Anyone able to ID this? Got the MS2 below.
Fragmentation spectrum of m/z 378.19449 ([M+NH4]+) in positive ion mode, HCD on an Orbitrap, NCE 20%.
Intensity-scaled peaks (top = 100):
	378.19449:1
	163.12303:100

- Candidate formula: C18H24N4O2S
- Structure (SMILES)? CC(C)(c1ccccc1)c1nnc(NC(=O)N2CCCC(CO)C2)s1
